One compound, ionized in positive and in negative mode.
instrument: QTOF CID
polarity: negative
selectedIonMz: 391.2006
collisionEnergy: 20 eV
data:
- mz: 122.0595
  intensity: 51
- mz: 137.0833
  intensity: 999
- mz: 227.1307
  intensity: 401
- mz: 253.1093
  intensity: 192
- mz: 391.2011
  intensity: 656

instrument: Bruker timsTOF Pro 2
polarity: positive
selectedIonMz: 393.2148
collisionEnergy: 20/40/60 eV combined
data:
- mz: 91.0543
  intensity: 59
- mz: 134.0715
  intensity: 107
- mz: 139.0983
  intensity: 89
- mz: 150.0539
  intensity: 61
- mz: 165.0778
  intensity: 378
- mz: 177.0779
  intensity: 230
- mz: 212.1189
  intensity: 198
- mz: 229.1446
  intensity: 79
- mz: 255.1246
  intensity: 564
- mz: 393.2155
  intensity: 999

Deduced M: 392.2079 from 391.2006 as [M-H]-; 392.2075 from 393.2148 as [M+H]+.
{"formula": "C20H24N8O", "fragments": "from the [M-H]- precursor, 253.1093 C14H13N4O-; 227.1307 C13H15N4-; 137.0833 C6H9N4-", "smiles": "CN(C)c1ncc(NC(=O)NC2CCc3nnc(Cc4ccccc4)n3C2)cn1", "name": "3-{3-benzyl-5H,6H,7H,8H-[1,2,4]triazolo[4,3-a]pyridin-6-yl}-1-[2-(dimethylamino)pyrimidin-5-yl]urea"}
